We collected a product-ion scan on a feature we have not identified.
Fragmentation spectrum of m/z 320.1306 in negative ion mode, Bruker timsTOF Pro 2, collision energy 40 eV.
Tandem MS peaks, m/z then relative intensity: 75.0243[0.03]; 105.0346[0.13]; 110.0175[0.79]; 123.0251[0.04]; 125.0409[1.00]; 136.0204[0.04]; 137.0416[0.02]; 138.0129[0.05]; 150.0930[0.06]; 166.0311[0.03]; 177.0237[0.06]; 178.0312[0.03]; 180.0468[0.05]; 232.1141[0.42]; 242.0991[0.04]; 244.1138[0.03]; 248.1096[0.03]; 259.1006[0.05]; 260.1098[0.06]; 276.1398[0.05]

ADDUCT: [M-H]-
NEUTRAL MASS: 321.1376
PRECURSOR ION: C17H19FNO4-
FRAGMENTS: 232.1141 C14H15FNO-, 125.0409 C7H6FO-, 110.0175 C6H3FO-
FORMULA: C17H20FNO4
GROUPS: carboxylic acid, amide, methoxy, benzene ring, pyrrolidine, aryl fluoride
SMILES: COc1ccc(C(=O)N2C(C(=O)O)CC3CCCCC32)cc1F
